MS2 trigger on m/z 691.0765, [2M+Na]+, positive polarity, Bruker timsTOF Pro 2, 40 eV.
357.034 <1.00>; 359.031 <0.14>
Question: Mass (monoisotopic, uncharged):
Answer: 334.0446
Question: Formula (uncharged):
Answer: C15H14N2O3S2
Question: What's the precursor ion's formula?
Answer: C30H28N4NaO6S4+
